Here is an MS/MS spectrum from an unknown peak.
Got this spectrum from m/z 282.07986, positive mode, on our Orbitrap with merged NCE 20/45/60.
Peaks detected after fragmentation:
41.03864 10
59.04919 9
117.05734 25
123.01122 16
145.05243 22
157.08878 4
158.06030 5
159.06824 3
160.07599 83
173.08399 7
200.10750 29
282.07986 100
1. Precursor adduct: [M]+
2. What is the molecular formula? C13H16NO4S+
3. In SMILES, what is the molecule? COc1ccc2c(ccc[n+]2CCCS(=O)(=O)O)c1
